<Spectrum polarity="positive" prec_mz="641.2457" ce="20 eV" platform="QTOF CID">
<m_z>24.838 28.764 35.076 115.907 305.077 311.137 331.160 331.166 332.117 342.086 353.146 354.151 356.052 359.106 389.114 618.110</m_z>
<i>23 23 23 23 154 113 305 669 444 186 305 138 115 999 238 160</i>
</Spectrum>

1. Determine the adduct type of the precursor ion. [2M+Na]+
2. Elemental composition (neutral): C18H16FN3O
3. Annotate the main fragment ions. 332.117 C18H16FN3NaO+
4. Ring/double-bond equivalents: 12
5. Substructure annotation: amide, benzene ring, pyrazole, aryl fluoride
6. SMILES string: c1(F)ccccc1-c1n[nH]cc1NC(=O)c1cc(C)cc(C)c1
7. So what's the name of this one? N-[3-(2-fluorophenyl)-1H-pyrazol-4-yl]-3,5-dimethylbenzamide
